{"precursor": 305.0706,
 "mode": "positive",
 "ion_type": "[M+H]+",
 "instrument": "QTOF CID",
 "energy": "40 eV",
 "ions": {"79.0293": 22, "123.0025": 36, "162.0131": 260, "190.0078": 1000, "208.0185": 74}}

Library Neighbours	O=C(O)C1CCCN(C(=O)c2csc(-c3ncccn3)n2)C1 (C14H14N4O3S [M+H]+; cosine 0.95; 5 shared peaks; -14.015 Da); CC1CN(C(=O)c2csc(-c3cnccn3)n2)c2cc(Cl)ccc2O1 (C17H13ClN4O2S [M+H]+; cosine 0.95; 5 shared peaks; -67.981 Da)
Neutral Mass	304.0630
Candidate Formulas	C13H12N4O3S (+1.0 ppm), C10H13FN4O4S (-2.7 ppm), C7H12ClF3N6O2 (-9.6 ppm), C9H8N10OS (+9.9 ppm); 67 CHNOPSFCl formulas within 10 ppm
Formula	C13H12N4O3S
Fragments	190.0078 C8H4N3OS+, 162.0131 C7H4N3S+, 123.0025 C5H3N2S+
Name	1-[2-(pyrimidin-2-yl)-1,3-thiazole-4-carbonyl]pyrrolidine-2-carboxylic acid
Smiles	O=C(O)C1CCCN1C(=O)c1csc(-c2ncccn2)n1
